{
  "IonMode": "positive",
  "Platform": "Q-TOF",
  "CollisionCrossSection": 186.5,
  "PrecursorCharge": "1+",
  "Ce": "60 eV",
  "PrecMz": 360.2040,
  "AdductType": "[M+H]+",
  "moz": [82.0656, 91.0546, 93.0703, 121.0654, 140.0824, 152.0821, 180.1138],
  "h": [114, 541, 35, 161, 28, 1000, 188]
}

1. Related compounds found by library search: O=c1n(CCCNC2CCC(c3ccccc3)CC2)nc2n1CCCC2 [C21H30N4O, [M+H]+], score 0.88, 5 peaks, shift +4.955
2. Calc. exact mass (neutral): 359.1957
3. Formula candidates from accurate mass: C18H25N5O3 (+2.7 ppm), C14H30FNO8 (+3.3 ppm), C11H30FN7OS2 (+8.3 ppm), C11H30N5O6P (+9.3 ppm); 40 CHNOPSFCl formulas within 10 ppm
4. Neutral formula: C18H25N5O3
5. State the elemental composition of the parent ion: C18H26N5O3+
6. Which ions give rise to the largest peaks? 180.1138 C9H14N3O+; 152.0821 C7H10N3O+; 121.0654 C8H9O+; 93.0703 C7H9+; 91.0546 C7H7+
7. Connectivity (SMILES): COc1ccccc1CNC(=O)NCCCn1nc2n(c1=O)CCCC2
